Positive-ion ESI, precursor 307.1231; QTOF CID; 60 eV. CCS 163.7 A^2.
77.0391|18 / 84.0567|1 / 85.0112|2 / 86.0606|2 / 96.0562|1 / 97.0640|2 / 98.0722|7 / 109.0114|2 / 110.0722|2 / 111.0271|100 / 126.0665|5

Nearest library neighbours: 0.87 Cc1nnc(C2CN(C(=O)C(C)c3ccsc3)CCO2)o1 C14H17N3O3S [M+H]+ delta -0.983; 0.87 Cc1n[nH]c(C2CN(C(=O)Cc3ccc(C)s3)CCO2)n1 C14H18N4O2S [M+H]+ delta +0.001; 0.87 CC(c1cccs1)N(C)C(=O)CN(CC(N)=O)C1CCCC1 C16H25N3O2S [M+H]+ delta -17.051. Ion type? [M+H]+. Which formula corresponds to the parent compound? C14H18N4O2S. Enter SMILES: Cc1n[nH]c(C2CN(C(=O)C(C)c3cccs3)CCO2)n1.
